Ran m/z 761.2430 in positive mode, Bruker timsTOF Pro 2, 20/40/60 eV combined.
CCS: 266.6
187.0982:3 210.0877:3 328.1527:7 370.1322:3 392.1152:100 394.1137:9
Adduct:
[2M+Na]+
Proposed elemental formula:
C18H19N5O2S
Give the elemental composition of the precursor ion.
C36H38N10NaO4S2+
Main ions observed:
392.1152 C18H19N5NaO2S+, 187.0982 C10H11N4+
Identify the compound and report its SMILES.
N#Cc1nccnc1N1CCCC(S(=O)(=O)N2CCc3ccccc32)C1
Which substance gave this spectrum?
3-[3-(2,3-dihydro-1H-indole-1-sulfonyl)piperidin-1-yl]pyrazine-2-carbonitrile
